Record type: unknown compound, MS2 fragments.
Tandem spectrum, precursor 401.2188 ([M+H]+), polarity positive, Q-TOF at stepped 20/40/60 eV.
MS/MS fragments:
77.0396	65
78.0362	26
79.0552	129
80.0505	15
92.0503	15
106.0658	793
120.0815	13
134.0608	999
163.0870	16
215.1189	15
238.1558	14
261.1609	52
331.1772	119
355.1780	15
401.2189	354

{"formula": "C21H28N4O4", "groups": "amide; piperidine", "name": "1-(1-cyclopropyl-1H-pyrrole-2-carbonyl)-4-ethoxy-4-{3-[(2R)-oxolan-2-yl]-1,2,4-oxadiazol-5-yl}piperidine", "smiles": "CCOC1(c2nc(C3CCCO3)no2)CCN(C(=O)c2cccn2C2CC2)CC1"}
